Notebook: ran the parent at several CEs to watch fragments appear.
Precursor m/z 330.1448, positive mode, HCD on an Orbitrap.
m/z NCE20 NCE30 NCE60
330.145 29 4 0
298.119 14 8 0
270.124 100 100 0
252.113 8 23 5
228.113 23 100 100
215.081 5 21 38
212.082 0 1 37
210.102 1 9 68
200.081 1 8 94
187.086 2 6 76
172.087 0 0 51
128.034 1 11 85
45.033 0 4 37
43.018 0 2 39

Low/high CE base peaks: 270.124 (C15H16N3O2+) / 228.113 (C13H14N3O+).
1. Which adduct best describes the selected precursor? [M+H]+
2. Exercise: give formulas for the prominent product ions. 298.119 C16H16N3O3+, 270.124 C15H16N3O2+, 252.113 C15H14N3O+, 228.113 C13H14N3O+, 215.081 C12H11N2O2+, 212.082 C12H10N3O+, 210.102 C13H12N3+, 200.081 C11H10N3O+
3. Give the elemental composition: C17H19N3O4
4. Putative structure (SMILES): COCC(=O)N1CCCc2ccc(NC(=O)c3cc(C)on3)cc21
